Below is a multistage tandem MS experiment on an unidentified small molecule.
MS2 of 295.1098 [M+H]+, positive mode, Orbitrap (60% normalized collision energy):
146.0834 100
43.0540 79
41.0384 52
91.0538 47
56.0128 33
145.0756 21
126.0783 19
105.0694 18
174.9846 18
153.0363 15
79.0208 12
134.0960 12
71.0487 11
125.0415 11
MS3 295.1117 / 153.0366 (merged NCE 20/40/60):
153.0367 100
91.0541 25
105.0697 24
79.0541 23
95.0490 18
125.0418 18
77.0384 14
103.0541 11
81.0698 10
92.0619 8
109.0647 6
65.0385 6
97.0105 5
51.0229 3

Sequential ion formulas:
C14H19N2O3S+, minus C6H10N2O2 gives C8H9OS+
formula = C14H18N2O3S
smiles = c1(CS(=O)(=O)c2ccc(C)c(C)c2)noc(C(C)C)n1
